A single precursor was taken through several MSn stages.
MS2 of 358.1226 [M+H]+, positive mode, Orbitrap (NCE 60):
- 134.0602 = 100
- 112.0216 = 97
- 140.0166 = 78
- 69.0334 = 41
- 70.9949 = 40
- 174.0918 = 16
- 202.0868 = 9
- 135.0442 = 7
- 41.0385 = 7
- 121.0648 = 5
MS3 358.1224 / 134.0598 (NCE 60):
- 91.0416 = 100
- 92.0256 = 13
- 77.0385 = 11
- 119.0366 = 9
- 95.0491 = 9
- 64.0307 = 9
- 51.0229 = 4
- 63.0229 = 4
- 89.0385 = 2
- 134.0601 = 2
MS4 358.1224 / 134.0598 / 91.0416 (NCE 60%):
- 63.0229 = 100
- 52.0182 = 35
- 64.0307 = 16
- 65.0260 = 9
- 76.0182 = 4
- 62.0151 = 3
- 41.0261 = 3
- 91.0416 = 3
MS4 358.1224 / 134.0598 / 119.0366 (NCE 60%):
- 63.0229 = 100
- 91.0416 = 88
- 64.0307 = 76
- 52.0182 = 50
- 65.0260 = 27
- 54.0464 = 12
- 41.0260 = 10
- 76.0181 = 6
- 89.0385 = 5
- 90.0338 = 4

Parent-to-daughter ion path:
C18H20N3O3S+, minus C10H12N2O2S gives C8H8NO+, minus C2H3O gives C6H5N+
C18H20N3O3S+, minus C10H12N2O2S gives C8H8NO+, minus CH3 gives C7H5NO+
FORMULA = C18H19N3O3S
SMILES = COc1ccc(-c2nc(CCNC(=O)c3sc(C)nc3C)co2)cc1
